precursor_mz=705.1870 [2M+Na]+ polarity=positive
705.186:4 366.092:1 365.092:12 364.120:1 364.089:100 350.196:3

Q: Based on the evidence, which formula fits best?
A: C15H14F3N3O3
Q: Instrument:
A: Bruker timsTOF Pro 2
Q: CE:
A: 20 eV
Q: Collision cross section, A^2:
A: 242.1
